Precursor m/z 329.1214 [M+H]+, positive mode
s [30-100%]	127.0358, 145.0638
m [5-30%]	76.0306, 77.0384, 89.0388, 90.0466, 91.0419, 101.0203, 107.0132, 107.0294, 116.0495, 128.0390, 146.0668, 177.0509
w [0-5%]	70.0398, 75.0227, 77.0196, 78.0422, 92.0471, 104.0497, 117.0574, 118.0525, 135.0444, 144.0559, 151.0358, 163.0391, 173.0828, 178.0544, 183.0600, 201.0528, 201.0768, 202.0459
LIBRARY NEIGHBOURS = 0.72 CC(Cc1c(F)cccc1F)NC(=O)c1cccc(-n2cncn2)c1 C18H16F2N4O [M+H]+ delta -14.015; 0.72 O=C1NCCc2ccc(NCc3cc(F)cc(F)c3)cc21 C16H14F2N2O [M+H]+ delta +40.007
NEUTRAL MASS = 328.1136
CANDIDATE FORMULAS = C17H14F2N4O (+1.7 ppm), C16H18F2O5 (+5.8 ppm), C10H11F3N10 (+6.4 ppm); 63 CHNOPSFCl formulas within 10 ppm
FORMULA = C17H14F2N4O
PRECURSOR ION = C17H15F2N4O+
FRAGMENTS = 127.0358 C7H5F2+; 107.0294 C7H4F+; 77.0384 C6H5+
GROUPS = amide, benzene ring, aryl fluoride
SMILES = CN(Cc1ccc(F)c(F)c1)C(=O)c1cccc(-n2ccnn2)c1
NAME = N-[(3,4-difluorophenyl)methyl]-N-methyl-3-(1H-1,2,3-triazol-1-yl)benzamide
INSTRUMENT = Bruker timsTOF Pro 2
COLLISION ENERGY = 60 eV
CCS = 178.3
